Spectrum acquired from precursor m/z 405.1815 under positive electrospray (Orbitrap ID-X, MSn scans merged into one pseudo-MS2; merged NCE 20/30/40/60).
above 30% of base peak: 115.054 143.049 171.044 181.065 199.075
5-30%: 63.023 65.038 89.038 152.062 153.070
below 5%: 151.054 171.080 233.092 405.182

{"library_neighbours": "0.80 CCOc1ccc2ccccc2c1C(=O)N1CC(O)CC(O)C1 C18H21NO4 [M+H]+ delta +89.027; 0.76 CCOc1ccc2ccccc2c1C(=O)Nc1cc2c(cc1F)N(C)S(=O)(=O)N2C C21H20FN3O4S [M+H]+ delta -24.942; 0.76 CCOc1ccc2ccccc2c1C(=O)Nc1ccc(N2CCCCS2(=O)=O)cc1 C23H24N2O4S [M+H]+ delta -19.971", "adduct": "[M+H]+", "candidate_formulas": "C24H24N2O4 (+1.5 ppm), C25H20N6 (-1.8 ppm), C19H24F4N2O3 (+4.7 ppm), C17H32F3O3PS (-4.9 ppm); 61 CHNOPSFCl formulas within 5 ppm", "formula": "C24H24N2O4", "smiles": "CCOc1ccc2ccccc2c1C(=O)Nc1ccc(N2CCCC2=O)c(OC)c1"}
